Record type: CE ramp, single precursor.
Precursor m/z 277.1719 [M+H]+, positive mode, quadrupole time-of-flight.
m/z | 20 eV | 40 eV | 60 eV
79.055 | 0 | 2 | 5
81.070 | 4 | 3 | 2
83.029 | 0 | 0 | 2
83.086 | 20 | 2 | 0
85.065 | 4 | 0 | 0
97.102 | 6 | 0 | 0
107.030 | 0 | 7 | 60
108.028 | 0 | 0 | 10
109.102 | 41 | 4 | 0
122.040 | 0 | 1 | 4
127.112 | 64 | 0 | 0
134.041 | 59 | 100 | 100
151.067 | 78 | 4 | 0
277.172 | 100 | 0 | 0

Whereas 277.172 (C16H22FN2O+) is the most intense fragment under gentle conditions, 134.041 (C8H5FN+) prevails under harsh ones.
Fragments: 151.067 C8H8FN2+; 134.041 C8H5FN+; 127.112 C8H15O+; 109.102 C8H13+; 107.030 C7H4F+; 83.086 C6H11+
Formula: C16H21FN2O
Smiles: CC(CC1CCOCC1)NCc1cc(C#N)ccc1F
